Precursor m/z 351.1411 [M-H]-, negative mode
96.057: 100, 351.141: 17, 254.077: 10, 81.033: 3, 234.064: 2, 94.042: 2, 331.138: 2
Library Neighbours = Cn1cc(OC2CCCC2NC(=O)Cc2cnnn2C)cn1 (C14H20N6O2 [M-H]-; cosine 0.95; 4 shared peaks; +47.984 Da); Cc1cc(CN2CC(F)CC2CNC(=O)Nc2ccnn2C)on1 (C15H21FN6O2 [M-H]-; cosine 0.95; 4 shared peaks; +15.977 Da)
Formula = C15H21FN6OS
Fragments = 254.077 C11H13FN3OS-; 96.057 C4H6N3-
Smiles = Cc1nc(CN2CC(F)CC2CNC(=O)Nc2ccnn2C)cs1
Instrument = Bruker timsTOF Pro 2
Collision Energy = 20 eV
Ccs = 195.5
